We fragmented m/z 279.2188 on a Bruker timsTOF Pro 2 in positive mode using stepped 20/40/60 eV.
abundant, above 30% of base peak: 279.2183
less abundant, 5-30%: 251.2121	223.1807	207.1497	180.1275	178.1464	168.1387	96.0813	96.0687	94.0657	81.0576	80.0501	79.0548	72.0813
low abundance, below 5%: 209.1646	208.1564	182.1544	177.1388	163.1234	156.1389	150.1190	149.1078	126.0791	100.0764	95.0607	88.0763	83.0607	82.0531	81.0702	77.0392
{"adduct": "[M+H]+", "formula": "C15H26N4O", "smiles": "CC(C)n1cc(CN2CCOCC(C3CCC3)C2)nn1"}
